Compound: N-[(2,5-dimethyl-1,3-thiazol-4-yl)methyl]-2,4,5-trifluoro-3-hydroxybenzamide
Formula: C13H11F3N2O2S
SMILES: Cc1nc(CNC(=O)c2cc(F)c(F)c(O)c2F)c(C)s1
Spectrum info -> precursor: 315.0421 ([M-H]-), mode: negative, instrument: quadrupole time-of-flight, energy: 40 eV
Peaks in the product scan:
79.000 ... 5, 99.006 ... 8, 106.994 ... 2, 127.000 ... 51 (C6HF2O-), 145.999 ... 8 (C6HF3O-), 147.007 ... 100 (C6H2F3O-), 315.043 ... 4 (C13H10F3N2O2S-)
Collision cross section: 172.7
